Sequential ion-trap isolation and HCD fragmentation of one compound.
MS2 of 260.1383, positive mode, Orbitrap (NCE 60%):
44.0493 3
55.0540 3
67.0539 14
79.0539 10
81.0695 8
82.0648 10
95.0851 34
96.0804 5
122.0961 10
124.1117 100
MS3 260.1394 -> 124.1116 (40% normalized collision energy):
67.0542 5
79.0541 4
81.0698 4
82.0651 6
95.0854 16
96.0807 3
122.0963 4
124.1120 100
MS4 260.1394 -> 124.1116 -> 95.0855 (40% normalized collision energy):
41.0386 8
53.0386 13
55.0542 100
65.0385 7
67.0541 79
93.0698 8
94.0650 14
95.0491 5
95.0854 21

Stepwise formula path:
C14H18N3O2+ -(C6H4N2O2)-> C8H14N+ -(CH3N)-> C7H11+
Adduct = [M+H]+
Formula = C14H17N3O2
Smiles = c1cc(-c2noc(C34CCCCC3NCC4)n2)co1
